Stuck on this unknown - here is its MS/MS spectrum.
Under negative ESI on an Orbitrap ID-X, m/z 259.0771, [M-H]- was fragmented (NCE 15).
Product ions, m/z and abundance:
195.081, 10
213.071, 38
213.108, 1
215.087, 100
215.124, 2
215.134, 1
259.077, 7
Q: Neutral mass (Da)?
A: 260.0849
Q: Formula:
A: C15H13FO3
Q: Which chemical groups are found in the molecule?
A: carboxylic acid, alcohol, benzene ring, aryl fluoride
Q: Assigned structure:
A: CC(O)(C(=O)O)c1ccc(-c2ccccc2)c(F)c1
